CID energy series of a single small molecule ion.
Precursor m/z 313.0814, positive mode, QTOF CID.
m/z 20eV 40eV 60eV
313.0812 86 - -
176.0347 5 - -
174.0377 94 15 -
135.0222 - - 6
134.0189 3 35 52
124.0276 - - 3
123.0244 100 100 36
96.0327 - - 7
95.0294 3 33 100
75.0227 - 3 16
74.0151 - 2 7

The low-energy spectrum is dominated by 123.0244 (C7H4FO+), the high-energy spectrum by 95.0294 (C6H4F+).
- Ionization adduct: [M+H]+
- Fragmentation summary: 174.0377 C10H8NS+; 123.0244 C7H4FO+; 95.0294 C6H4F+; 75.0227 C6H3+
- Give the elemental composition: C17H13FN2OS
- Give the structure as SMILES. O=C(NCc1nc(-c2ccccc2)cs1)c1ccc(F)cc1
- Name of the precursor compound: 4-fluoro-N-[(4-phenyl-1,3-thiazol-2-yl)methyl]benzamide
